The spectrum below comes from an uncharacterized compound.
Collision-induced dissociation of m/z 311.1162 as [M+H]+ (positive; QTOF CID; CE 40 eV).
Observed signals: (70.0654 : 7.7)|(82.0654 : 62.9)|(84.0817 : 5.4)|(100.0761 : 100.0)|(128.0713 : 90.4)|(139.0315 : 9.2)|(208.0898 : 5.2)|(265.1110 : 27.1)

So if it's [M+H]+, the molecule itself is 311.1162 - 1.0073 = 310.1089 Da.
Accurate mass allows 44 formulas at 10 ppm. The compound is C15H19ClN2O3 (+1.6 ppm, 7 rings plus double bonds).
With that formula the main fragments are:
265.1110 C14H18ClN2O+, loss of formic acid (or H2O + CO) (CH2O2)
139.0315 C8H8Cl+, loss of C7H12N2O3
128.0713 C6H10NO2+, loss of C9H10ClNO
100.0761 C5H10NO+, loss of C10H10ClNO2
84.0817 C5H10N+, loss of C10H10ClNO3
82.0654 C5H8N+, loss of C10H12ClNO3
70.0654 C4H8N+, loss of C11H12ClNO3; pyrrolinium (proline/pyrrolidine immonium)
Hence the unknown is O=C(CN1CCCC1C(=O)O)NCCc1ccc(Cl)cc1, corresponding to C15H19ClN2O3.
